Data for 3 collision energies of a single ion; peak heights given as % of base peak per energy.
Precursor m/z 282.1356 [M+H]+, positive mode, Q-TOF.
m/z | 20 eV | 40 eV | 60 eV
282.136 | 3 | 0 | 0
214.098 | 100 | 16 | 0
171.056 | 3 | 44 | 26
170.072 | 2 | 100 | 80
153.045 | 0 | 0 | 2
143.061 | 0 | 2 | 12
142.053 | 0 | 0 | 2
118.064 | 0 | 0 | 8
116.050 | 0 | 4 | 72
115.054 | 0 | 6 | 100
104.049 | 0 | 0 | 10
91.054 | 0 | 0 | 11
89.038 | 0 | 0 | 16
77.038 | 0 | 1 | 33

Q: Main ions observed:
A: 214.098 C12H12N3O+; 171.056 C10H7N2O+; 170.072 C10H8N3+; 143.061 C9H7N2+; 77.038 C6H5+
Q: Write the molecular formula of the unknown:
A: C15H15N5O
Q: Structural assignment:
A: O=C(NCCn1ccnc1)c1cc(-c2ccccc2)[nH]n1
